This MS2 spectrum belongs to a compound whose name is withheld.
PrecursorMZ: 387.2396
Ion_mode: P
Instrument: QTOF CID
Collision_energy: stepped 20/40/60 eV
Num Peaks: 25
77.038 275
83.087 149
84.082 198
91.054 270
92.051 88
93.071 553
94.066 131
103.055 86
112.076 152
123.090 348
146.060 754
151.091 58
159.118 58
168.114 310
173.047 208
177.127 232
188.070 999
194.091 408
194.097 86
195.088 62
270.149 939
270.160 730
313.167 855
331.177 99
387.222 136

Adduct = [M+H]+
Neutral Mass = 386.2318
Precursor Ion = C21H31N4O3+
Diagnostic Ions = 91.054 = benzyl/tropylium; 84.082 = tetrahydropyridinium (piperidine type); 77.038 = phenyl
Formula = C21H30N4O3
Smiles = Cc1noc(C2CCN(C(=O)NCc3cccc(COC(C)(C)C)c3)CC2)n1
